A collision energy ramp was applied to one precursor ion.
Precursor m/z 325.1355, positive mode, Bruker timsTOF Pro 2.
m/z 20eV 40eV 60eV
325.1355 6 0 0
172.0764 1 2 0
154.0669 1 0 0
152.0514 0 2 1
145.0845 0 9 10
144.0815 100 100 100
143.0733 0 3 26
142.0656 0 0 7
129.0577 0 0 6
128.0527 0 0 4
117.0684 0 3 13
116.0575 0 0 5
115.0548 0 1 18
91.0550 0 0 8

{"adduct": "[M+H]+", "fragments": "143.0733 C10H9N+, 115.0548 C9H7+", "formula": "C19H17FN2O2", "smiles": "Cc1cccc2[nH]cc(CC(=O)N3CCOc4ccc(F)cc43)c12", "name": "1-(6-fluoro-3,4-dihydro-2H-1,4-benzoxazin-4-yl)-2-(4-methyl-1H-indol-3-yl)ethan-1-one"}
